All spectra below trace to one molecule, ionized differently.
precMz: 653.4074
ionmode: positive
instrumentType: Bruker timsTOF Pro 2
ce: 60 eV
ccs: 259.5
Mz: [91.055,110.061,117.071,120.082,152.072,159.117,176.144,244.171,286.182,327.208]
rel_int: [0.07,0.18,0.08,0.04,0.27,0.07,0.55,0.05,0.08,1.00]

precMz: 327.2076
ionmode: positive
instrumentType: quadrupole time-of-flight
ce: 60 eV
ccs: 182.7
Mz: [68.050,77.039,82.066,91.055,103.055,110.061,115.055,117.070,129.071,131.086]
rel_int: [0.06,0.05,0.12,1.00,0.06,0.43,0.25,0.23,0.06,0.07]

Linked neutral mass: 326.2001 from 653.4074 as [2M+H]+; 326.2003 from 327.2076 as [M+H]+
{"formula": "C20H26N2O2", "fragments": "from the [M+H]+ precursor, 117.070 C9H9+, 115.055 C9H7+, 110.061 C6H8NO+, 91.055 C7H7+, 82.066 C5H8N+", "smiles": "Cc1noc(C)c1CCC(=O)N1CC(c2ccccc2)(C(C)C)C1"}
